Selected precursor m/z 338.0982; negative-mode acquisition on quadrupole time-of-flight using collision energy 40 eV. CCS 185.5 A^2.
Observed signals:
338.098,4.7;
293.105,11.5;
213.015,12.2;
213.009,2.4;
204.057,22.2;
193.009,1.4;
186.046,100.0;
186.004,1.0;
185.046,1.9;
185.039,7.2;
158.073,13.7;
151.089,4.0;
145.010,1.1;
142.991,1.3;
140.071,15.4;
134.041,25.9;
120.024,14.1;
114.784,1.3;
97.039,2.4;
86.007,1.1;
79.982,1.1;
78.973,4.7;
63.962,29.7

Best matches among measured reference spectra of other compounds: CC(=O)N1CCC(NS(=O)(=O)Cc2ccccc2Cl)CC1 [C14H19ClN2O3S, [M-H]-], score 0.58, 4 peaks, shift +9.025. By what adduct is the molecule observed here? [M-H]-. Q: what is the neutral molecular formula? C15H18FN3O3S. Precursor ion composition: C15H17FN3O3S-. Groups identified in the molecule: lactam; nitrile; sulfonamide; benzene ring; aryl fluoride. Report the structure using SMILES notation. CC1(C)NC(=O)CCC1NS(=O)(=O)Cc1ccc(F)cc1C#N.
